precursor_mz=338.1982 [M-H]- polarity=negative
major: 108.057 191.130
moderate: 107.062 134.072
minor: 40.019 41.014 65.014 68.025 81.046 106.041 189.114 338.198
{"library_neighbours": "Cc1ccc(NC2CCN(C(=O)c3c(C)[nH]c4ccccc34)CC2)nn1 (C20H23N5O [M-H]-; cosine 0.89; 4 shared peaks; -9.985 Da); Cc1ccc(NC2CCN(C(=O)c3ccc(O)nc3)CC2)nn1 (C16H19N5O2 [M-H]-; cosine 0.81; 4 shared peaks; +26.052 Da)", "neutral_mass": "339.2059", "formula": "C19H25N5O", "precursor_ion": "C19H24N5O-", "fragments": "191.130 C10H15N4-, 134.072 C7H8N3-, 108.057 C5H6N3-, 107.062 C6H7N2-, 40.019 C2H2N-", "smiles": "Cc1cc(NC2CCN(C(=O)Nc3ccc(C)c(C)c3)CC2)ncn1", "name": "N-(3,4-Dimethylphenyl)-4-[(6-methylpyrimidin-4-yl)amino]piperidine-1-carboxamide", "instrument": "Orbitrap ID-X, MSn scans merged into one pseudo-MS2", "collision_energy": "merged NCE 15/20/40/60"}
